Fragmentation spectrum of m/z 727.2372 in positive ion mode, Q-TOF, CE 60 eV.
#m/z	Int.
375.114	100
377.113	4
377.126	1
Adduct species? [2M+Na]+
Enter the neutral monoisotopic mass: 352.1235
What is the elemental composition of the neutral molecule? C17H18F2N2O4
